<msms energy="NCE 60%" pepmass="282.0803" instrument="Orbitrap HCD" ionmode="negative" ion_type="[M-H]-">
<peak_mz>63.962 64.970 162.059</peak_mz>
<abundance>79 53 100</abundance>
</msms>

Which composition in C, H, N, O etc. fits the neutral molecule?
C13H17NO4S
Q: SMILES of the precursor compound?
O=C(O)c1cccc(S(=O)(=O)N2CCCCCC2)c1
